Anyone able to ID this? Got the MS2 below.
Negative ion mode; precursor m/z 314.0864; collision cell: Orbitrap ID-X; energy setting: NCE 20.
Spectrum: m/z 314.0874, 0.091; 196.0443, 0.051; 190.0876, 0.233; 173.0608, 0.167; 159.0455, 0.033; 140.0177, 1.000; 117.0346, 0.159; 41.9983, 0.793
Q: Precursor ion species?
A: [M-H]-
Q: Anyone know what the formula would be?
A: C17H17NO3S
Q: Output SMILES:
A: O=C(Cc1cccs1)NCCC(O)c1cc2ccccc2o1
